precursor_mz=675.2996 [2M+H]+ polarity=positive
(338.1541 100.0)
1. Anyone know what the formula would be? C16H23N3O3S
2. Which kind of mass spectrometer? Bruker timsTOF Pro 2
3. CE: 20 eV
4. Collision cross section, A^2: 251.2
